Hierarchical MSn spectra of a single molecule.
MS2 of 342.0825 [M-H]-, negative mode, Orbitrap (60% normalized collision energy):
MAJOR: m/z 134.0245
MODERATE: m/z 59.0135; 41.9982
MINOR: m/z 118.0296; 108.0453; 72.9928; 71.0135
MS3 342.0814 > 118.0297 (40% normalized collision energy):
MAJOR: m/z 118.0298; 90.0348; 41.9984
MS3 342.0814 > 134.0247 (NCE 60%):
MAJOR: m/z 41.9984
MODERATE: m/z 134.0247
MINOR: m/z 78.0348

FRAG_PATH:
C14H16NO9- -(C7H12O8)-> C7H4NO-
C14H16NO9- -(C7H12O7)-> C7H4NO2-
What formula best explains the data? C14H17NO9
Write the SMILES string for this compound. O=C1C(OC2OC(CO)C(O)C(O)C2O)Oc2ccccc2N1O
Any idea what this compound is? DIBOA beta-D-glucoside
Best-known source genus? Acanthus
